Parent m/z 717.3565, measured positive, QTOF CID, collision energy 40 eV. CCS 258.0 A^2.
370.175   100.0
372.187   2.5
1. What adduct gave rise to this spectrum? [2M+Na]+
2. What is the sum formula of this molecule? C18H25N3O4
